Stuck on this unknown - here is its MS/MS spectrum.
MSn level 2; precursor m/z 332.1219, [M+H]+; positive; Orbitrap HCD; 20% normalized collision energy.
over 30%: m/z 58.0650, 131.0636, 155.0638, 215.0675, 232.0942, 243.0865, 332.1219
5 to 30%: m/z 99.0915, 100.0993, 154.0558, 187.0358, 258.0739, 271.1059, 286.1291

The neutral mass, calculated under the [M+H]+ assumption, is 332.1219 - 1.0073 = 331.1146 Da.
Accurate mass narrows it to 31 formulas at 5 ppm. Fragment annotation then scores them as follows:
C9H22N3O8P +0.5 ppm, 71%
C12H13N9O3 +1.5 ppm, 71%
C12H21N5O2S2 +2.9 ppm, 100%
C8H17F3N7O2P +3.9 ppm, 90%
C10H23FN3O4PS +4.6 ppm, 87%
Result: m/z 131.0636 explained (C5H11N2S+, C12H21N5O2S2); not explained (C8H17F3N7O2P).
Consensus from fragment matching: C12H21N5O2S2 (+2.9 ppm error, RDBE 5).
Fragment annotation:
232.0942 C9H18N3S2+, loss of C3H4N2O2
215.0675 C9H15N2S2+, loss of C3H7N3O2
155.0638 C7H11N2S+, loss of C5H11N3O2S
131.0636 C5H11N2S+, loss of C7H11N3O2S
58.0650 C3H8N+, loss of C9H14N4O2S2; dimethyliminium
Possible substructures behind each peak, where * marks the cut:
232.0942 *NCCSCc1csc(CN(C)C)n1
215.0675 *CCSCc1csc(CN(C)C)n1
155.0638 *Cc1csc(CN(C)C)n1
131.0636 *C=C(NC)NCCS*
The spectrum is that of Axid Ar, C12H21N5O2S2, SMILES CNC(=C[N+](=O)[O-])NCCSCc1csc(CN(C)C)n1.
